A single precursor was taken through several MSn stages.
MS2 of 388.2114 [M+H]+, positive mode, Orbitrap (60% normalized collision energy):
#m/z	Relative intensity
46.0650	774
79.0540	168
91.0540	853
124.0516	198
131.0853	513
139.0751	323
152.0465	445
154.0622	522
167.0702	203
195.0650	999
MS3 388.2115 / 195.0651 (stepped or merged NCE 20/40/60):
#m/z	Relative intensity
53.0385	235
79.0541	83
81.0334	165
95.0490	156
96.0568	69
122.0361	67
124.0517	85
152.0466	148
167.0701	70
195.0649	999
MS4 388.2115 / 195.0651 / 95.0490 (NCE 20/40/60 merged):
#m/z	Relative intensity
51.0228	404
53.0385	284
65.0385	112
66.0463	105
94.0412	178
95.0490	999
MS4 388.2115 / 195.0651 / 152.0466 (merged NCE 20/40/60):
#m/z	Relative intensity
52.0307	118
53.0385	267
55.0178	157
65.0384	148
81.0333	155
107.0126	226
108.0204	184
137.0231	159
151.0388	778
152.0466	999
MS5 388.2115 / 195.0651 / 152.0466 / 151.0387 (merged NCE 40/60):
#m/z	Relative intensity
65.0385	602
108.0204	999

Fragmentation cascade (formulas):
C22H30NO5+, minus C12H19NO gives C10H11O4+, minus C4H4O3 gives C6H7O+
C22H30NO5+, minus C12H19NO gives C10H11O4+, minus C2H3O gives C8H8O3+, minus H gives C8H7O3+
1. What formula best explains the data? C22H29NO5
2. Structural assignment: CCC(COC(=O)c1cc(OC)c(OC)c(OC)c1)(c1ccccc1)N(C)C
